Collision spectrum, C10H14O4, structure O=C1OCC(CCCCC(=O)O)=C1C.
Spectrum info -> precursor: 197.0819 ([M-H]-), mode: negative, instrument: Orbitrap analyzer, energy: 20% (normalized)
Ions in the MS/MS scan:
55.0186 4 C3H3O-
125.0968 3 C8H13O-
135.0813 10 C9H11O-
153.0917 38 C9H13O2-
165.0190 6
179.0709 53 C10H11O3-
197.0812 100 C10H13O4-
